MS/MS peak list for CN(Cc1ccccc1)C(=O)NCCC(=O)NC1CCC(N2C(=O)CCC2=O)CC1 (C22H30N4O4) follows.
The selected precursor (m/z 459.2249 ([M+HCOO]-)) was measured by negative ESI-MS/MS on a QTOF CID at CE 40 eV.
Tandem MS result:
- HIGH [over 30%]: 292.131 [C14H18N3O4-] 237.124 [C12H17N2O3-] 98.025 [C4H4NO2-]
- MID [5 to 30%]: 195.113 [C10H15N2O2-]
- LOW [up to 5%]: 195.119 167.117 [C9H15N2O-]
